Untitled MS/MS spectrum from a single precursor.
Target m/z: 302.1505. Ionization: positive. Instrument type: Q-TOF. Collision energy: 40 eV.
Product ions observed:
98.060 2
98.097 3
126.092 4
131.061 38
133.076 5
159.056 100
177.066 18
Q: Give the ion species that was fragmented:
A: [M+H]+
Q: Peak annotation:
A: 177.066 C9H9N2O2+; 159.056 C9H7N2O+; 133.076 C8H9N2+; 131.061 C8H7N2+; 126.092 C7H12NO+
Q: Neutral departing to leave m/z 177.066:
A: C7H11NO
Q: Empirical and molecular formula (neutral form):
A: C16H19N3O3
Q: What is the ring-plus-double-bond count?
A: 9
Q: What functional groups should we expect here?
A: ester; lactam; benzene ring; imidazole
Q: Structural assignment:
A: CCN1CC(COC(=O)c2ccc3c(c2)ncn3C)CC1=O
